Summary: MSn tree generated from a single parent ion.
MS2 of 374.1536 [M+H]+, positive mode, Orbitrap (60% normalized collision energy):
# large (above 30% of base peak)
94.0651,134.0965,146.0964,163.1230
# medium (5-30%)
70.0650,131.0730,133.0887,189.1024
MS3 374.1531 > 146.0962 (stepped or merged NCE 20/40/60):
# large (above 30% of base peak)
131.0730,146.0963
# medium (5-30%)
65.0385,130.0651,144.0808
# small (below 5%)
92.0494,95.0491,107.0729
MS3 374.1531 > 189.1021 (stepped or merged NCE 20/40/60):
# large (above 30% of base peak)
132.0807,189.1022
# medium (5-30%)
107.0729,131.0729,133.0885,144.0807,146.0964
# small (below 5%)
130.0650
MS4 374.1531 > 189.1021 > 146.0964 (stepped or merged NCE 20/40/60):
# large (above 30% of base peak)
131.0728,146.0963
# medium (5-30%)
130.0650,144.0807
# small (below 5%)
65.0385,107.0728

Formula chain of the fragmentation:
C19H24N3O3S+ -(C9H12N2O3S)-> C10H12N+
C19H24N3O3S+ -(C8H11NO2S)-> C11H13N2O+ -(CHNO)-> C10H12N+
Formula: C19H23N3O3S
Smiles: Cc1cccc(C2CCCN2C(=O)NCc2ccc(S(C)(=O)=O)cc2)n1
